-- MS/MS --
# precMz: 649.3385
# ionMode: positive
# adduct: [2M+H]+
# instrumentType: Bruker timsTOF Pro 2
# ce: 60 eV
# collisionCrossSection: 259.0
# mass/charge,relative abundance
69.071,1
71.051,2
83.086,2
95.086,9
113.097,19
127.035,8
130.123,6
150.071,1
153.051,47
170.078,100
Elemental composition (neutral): C17H22F2N2O2
What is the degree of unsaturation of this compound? 7
Please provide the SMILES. CC(NC(=O)NC1CC1c1cccc(F)c1F)C1CCOCC1
